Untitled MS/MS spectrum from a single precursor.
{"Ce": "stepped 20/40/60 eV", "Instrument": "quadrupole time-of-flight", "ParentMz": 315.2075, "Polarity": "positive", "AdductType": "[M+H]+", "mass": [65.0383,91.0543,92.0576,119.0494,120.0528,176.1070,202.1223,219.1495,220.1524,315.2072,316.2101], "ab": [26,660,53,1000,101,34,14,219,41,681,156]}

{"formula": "C19H26N2O2", "name": "3-cyclopropyl-1-[4-(3-methylbenzoyl)-1,4-diazepan-1-yl]propan-1-one", "smiles": "Cc1cccc(C(=O)N2CCCN(C(=O)CCC3CC3)CC2)c1"}
